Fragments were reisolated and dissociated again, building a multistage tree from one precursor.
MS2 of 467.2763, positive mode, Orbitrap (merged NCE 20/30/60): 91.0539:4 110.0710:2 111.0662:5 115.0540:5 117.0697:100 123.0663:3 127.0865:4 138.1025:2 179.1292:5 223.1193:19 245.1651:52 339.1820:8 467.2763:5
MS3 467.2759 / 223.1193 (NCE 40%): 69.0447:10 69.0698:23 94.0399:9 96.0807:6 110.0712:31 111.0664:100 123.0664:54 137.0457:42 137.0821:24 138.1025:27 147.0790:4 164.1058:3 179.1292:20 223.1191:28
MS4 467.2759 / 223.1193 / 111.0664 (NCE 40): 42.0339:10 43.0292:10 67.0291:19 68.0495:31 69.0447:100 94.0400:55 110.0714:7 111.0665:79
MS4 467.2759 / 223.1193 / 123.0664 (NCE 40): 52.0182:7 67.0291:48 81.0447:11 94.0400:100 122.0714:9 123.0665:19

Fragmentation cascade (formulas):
C25H35N6O3+, minus C15H20N2O gives C10H15N4O2+, minus C5H8O2 gives C5H7N4+
1. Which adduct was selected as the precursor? [M+H]+
2. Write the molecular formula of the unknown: C25H34N6O3
3. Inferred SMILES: c1cc(C(C)Nc2nccc(N3C(=O)OCC3C(C)C)n2)ccc1CN1CCN(C(C)=O)CC1
4. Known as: Mutant IDH1 inhibitor
